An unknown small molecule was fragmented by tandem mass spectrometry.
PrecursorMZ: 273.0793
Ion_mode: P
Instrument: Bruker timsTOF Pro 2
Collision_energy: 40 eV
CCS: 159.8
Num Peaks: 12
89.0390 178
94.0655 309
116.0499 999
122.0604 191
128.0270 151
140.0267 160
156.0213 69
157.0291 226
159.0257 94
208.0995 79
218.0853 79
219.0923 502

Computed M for [M+H]+: 273.0793 - 1.0073 = 272.0720
Neutral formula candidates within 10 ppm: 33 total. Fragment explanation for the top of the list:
C15H13ClN2O +1.4 ppm, 78%
C14H13N2O2P +2.1 ppm, 78%
C13H9FN4O2 +3.9 ppm, 75%
NOTE: C15H13ClN2O and C14H13N2O2P tie on coverage -> reporting C15H13ClN2O (+1.4 ppm, RDBE 10)
Fragment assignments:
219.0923 C15H11N2+, loss of ClH3O
157.0291 C7H8ClNO+, loss of C8H6N
122.0604 C7H8NO+, loss of C8H6ClN
116.0499 C8H6N+, loss of C7H8ClNO
94.0655 C6H8N+, loss of C9H6ClNO
Structural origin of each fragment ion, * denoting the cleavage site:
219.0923 *Cc1ccc(*)c(NCc2ccccc2C#N)c1
157.0291 *Nc1cc(CO)ccc1Cl
122.0604 *Nc1cc(CO)ccc1*
116.0499 *Cc1ccccc1C#N
Spectrum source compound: N#Cc1ccccc1CNc1cc(CO)ccc1Cl, C15H13ClN2O.
